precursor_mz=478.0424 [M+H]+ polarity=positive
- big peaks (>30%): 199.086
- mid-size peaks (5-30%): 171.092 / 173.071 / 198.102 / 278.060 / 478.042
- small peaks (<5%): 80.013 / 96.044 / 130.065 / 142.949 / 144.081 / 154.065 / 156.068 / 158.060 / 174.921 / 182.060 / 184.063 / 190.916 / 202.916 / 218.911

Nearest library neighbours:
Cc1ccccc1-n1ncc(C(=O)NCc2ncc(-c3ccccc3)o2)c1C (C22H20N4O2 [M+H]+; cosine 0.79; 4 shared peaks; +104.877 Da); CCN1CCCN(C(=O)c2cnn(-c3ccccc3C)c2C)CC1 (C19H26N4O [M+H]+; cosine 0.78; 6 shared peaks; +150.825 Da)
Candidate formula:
C20H20BrN3O4S
What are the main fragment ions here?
278.060 C12H12N3O3S+; 199.086 C12H11N2O+; 198.102 C12H12N3+; 173.071 C10H9N2O+; 171.092 C11H11N2+
Candidate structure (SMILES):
CCOc1ccc(Br)cc1S(=O)(=O)NCCn1nc(-c2ccccc2)ccc1=O
Instrument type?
Orbitrap ID-X
CE:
stepped or merged NCE 20/30/60
